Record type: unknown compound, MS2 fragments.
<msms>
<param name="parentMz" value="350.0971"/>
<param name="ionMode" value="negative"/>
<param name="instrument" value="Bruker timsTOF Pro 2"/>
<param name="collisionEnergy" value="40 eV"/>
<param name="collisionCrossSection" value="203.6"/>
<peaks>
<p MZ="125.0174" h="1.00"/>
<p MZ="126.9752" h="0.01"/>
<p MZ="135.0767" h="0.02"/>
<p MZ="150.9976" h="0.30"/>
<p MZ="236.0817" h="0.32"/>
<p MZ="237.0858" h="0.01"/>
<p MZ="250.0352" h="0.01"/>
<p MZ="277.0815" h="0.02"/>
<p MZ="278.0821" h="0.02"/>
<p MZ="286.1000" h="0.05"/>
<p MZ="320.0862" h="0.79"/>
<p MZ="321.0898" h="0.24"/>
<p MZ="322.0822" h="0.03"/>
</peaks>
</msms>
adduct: [M-H]-
formula: C19H17N3O2S
smiles: Cc1c(C(=O)Nc2nc3c(s2)COCC3)cccc1-c1ccccn1
name: 2-methyl-N-{4H,6H,7H-pyrano[4,3-d][1,3]thiazol-2-yl}-3-(pyridin-2-yl)benzamide
